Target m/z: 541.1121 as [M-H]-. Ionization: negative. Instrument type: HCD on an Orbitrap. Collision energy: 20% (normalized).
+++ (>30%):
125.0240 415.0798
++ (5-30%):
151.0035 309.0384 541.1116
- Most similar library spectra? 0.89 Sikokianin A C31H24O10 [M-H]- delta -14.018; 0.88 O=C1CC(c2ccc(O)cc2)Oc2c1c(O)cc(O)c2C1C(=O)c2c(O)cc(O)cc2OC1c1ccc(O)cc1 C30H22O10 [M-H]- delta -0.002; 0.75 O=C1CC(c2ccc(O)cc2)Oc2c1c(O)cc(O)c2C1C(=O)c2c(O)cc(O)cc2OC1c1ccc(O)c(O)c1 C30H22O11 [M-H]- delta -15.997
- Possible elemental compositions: C20H32Cl2N4O5S2 (+0.5 ppm), C26H23F5O5S (+1.4 ppm), C18H29Cl2N6O7P (-3.4 ppm), C30H22O10 (-3.5 ppm), C15H26ClF3N6O8S (+3.7 ppm); 353 CHNOPSFCl formulas within 5 ppm
- Top-ranked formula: C30H22O10
- formula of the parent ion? C30H21O10-
- Which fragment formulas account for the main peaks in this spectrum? 415.0798 C24H15O7-; 309.0384 C17H9O6-; 151.0035 C7H3O4-; 125.0240 C6H5O3-
- Anyone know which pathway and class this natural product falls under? Shikimates and Phenylpropanoids > Flavonoids > Flavanones
- Best-matching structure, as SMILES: O=C1c2c(O)cc(O)cc2OC(c2ccc(O)cc2)C1C1C(=O)c2c(O)cc(O)cc2OC1c1ccc(O)cc1
- Which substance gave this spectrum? Chamaejasmine
- Common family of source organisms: Thymelaeaceae
